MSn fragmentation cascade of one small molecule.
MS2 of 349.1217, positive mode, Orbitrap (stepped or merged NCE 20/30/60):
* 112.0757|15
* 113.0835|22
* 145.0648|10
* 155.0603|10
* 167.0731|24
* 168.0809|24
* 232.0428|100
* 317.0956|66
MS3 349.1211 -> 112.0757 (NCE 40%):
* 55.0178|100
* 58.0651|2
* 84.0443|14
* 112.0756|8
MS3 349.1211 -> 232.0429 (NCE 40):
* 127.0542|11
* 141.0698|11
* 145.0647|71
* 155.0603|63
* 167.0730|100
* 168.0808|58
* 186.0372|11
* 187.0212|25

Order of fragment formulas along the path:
C17H21N2O4S+ -(C11H11NO3S)-> C6H10NO+
C17H21N2O4S+ -(C5H11NO2)-> C12H10NO2S+
Question: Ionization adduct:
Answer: [M+H]+
Question: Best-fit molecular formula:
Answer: C17H20N2O4S
Question: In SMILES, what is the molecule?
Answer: COCCCNC(=O)C(C)N1c2cccc3cccc(c23)S1(=O)=O
